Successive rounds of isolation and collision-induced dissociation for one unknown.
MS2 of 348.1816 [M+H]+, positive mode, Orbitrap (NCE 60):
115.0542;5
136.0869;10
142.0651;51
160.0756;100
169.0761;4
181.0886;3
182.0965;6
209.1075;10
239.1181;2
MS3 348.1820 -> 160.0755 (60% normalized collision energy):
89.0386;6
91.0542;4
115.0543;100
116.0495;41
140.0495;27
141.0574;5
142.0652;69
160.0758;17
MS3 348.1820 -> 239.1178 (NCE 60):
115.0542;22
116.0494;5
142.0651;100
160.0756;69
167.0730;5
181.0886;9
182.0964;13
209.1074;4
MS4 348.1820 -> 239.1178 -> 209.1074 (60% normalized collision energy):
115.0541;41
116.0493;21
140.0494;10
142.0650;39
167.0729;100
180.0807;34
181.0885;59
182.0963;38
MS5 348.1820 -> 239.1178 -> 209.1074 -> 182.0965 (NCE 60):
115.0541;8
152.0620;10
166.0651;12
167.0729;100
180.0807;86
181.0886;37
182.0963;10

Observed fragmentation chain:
C20H22N5O+ -(C5H7N3)-> C15H15N2O+ -(CH2O)-> C14H13N2+ -(CHN)-> C13H12N+
Formula: C20H21N5O
Smiles: Cc1ccc2nc(C(=O)N3CCN(c4ccnc(C)n4)CC3)ccc2c1
